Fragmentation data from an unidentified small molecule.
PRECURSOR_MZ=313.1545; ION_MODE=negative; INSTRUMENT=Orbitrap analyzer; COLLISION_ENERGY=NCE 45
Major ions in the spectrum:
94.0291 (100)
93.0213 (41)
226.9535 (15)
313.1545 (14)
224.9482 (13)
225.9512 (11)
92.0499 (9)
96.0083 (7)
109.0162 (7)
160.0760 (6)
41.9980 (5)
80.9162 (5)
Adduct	[M-H]-
Precursor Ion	C18H21N2O3-
Diagnostic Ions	41.9980 = cyanate
Formula	C18H22N2O3
Rdbe	9
Groups	amide, methoxy, benzene ring, pyridine
Smiles	COCCOc1cc(C(=O)Nc2ccccc2C(C)C)ccn1
